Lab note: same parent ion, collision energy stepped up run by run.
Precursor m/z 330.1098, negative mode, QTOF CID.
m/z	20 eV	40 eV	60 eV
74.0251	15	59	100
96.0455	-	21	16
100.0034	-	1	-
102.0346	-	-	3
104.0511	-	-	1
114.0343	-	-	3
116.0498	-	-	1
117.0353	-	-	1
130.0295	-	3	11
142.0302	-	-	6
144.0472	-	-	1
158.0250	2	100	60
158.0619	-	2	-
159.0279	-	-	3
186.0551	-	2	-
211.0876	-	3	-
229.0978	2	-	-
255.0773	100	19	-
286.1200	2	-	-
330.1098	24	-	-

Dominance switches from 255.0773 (C14H11N2O3-) to 74.0251 (C2H4NO2-) across the collision energy range.
adduct	[M-H]-
formula	C16H17N3O5
smiles	Cc1nc(C)c(C(=O)Nc2ccc(CC(=O)NCC(=O)O)cc2)o1
